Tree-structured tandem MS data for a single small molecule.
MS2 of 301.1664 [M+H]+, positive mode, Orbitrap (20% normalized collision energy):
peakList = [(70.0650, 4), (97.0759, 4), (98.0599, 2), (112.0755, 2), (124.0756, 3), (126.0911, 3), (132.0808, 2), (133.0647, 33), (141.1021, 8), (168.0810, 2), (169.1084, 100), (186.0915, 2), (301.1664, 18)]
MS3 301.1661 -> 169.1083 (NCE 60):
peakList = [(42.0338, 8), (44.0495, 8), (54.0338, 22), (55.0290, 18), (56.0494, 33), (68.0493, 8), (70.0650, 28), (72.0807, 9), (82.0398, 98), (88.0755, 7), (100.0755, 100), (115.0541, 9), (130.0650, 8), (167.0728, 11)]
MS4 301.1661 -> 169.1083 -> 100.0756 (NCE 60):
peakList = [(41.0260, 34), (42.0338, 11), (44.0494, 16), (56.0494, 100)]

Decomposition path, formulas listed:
C16H21N4O2+ -(C9H8O)-> C7H13N4O+ -(C2H3N3)-> C5H10NO+
{"formula": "C16H20N4O2", "smiles": "OC1c2ccccc2CC1n1cc(CN2CCOCC2)nn1"}
